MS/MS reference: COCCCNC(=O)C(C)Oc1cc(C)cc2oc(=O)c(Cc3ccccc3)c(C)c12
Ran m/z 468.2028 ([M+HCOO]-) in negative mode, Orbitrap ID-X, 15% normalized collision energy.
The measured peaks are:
intense, above 30% of base peak at m/z 44.998, 288.102 [C19H14NO2-], 350.175 [C22H24NO3-], 422.196 [C25H28NO5-].
moderate, 5-30% at m/z 279.102 [C18H15O3-].
faint, below 5% at m/z 468.202.
